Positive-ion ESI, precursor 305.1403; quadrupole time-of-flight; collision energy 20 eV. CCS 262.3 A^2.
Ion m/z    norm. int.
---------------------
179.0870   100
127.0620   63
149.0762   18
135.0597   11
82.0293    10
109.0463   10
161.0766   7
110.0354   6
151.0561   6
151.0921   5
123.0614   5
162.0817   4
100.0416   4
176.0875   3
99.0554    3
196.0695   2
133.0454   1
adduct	[M+H]+
formula	C15H17FN4O2
smiles	Cn1cc(C(=O)NC2(c3ccc(F)cc3)CCOCC2)nn1
